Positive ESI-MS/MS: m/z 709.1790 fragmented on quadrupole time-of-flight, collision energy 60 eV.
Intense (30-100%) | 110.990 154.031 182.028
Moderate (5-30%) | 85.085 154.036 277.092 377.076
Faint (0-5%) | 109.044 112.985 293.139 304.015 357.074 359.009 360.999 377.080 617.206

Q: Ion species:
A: [2M+H]+
Q: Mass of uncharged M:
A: 354.0850
Q: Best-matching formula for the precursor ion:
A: C32H33F4N4O6S2+
Q: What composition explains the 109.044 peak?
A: C7H6F+
Q: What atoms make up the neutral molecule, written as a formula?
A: C16H16F2N2O3S
Q: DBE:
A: 9
Q: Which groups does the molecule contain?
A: amide; benzene ring; thiophene
Q: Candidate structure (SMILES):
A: N(Cc1cccc(OC(F)F)c1)C(=O)CN(C)C(=O)c1cccs1
